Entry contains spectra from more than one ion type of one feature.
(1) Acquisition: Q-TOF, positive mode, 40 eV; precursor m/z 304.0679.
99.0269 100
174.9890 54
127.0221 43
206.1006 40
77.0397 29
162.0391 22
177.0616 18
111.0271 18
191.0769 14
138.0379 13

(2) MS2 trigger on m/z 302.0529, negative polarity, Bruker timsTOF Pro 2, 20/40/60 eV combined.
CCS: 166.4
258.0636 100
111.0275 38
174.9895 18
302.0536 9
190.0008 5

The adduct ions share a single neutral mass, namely 303.0606 from 304.0679 as [M+H]+, 303.0602 from 302.0529 as [M-H]-.
formula	C12H17NO4S2
fragments	from the [M+H]+ precursor, 174.9890 C6H7O2S2+, 162.0391 C6H12NS2+, 111.0271 C6H7S+, 99.0269 C5H7S+, 77.0397 C6H5+
smiles	O=S(=O)(c1ccc(CC)s1)N1CC(C)C(C(=O)O)C1
